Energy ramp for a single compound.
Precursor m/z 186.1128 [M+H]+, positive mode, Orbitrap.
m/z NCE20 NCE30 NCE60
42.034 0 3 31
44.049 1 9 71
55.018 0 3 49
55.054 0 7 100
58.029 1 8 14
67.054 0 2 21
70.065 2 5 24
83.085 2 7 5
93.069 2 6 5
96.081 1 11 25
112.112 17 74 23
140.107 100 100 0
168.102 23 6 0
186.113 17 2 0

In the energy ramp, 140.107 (C8H14NO+) starts as the base peak and 55.054 (C4H7+) ends as it.
FRAGMENTS	168.102 C9H14NO2+, 140.107 C8H14NO+, 112.112 C7H14N+, 96.081 C6H10N+, 70.065 C4H8N+, 67.054 C5H7+, 58.029 C2H4NO+, 55.054 C4H7+
FORMULA	C9H15NO3
SMILES	C1CCCCCC(=O)N1CC(=O)O
NAME	2-(2-oxoazocan-1-yl)acetic acid
